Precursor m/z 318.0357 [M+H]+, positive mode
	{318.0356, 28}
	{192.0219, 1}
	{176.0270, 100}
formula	C16H12ClNO2S
smiles	O=S(=O)(Cc1ccc(Cl)c2cccnc12)c1ccccc1
instrument	Bruker timsTOF Pro 2
collision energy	20 eV
ccs	165.6
